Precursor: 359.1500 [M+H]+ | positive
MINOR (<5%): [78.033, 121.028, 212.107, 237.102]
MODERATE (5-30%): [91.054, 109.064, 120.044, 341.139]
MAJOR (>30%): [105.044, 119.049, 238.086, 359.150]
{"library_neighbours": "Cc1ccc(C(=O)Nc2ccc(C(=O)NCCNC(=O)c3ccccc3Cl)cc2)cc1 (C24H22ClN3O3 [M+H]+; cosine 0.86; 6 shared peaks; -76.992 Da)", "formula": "C21H18N4O2", "rdbe": "15", "smiles": "c1cc(NC(=O)c2cccc(C)c2)ccc1C(=O)NN=Cc1cccnc1", "name": "3-methyl-N-(4-{[2-(3-pyridinylmethylene)hydrazino]carbonyl}phenyl)benzamide", "instrument": "Orbitrap ID-X", "collision_energy": "stepped or merged NCE 20/30/60"}
